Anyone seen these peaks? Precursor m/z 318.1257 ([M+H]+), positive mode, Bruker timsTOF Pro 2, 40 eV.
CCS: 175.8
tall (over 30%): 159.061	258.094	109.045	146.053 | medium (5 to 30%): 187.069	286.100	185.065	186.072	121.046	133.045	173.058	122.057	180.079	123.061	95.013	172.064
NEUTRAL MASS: 317.1176
PRECURSOR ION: C16H17FN3O3+
NEUTRAL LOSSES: CH4O (methanol) to 286.100
FORMULA: C16H16FN3O3
SMILES: COC(=O)c1ccc(N2CCOC(c3ccc(F)cc3)C2)nn1
